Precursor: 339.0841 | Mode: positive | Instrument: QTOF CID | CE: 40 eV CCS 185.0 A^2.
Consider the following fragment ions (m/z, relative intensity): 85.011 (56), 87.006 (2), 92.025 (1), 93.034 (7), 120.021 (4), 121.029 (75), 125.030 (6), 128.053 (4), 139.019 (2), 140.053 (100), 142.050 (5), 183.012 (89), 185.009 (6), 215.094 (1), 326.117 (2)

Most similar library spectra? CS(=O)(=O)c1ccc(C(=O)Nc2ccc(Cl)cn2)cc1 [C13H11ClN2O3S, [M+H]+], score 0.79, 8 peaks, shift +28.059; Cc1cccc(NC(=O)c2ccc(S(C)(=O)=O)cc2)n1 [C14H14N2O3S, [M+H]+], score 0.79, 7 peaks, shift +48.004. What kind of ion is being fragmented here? [M+H]+. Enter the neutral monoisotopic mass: 338.0759. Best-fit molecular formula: C15H18N2O3S2. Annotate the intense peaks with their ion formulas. 183.012 C8H7O3S+, 140.053 C7H10NS+, 128.053 C6H10NS+, 125.030 C6H7NS+. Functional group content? amide; sulfone; benzene ring; thiazole. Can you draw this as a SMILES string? CCc1nc(CCNC(=O)c2ccc(S(C)(=O)=O)cc2)cs1.
